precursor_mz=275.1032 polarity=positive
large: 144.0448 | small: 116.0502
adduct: [M+H]+
neutral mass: 274.0954
formula: C14H14N2O4
smiles: O=C(O)C1CN(C(=O)c2cccc3cc[nH]c23)CCO1
instrument: Bruker timsTOF Pro 2
collision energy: 20 eV
